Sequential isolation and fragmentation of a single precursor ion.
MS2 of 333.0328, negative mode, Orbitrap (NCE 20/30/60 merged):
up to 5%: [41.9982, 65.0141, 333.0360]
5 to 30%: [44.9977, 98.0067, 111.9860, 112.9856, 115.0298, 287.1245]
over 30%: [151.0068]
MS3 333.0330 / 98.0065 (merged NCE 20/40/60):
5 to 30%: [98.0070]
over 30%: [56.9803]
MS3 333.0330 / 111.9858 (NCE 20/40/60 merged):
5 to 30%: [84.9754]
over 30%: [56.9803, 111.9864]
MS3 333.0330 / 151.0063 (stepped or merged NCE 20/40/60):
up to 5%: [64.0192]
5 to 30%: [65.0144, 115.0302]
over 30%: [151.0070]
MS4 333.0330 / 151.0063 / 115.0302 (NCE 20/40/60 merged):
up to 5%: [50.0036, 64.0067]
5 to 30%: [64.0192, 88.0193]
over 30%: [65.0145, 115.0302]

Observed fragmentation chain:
C13H10ClN6OS-, minus C9H6ClN5O gives C4H4NS-
adduct: [M-H]-
formula: C13H11ClN6OS
smiles: Cc1ncc(CNC(=O)c2ccc(-n3cnnn3)cc2Cl)s1
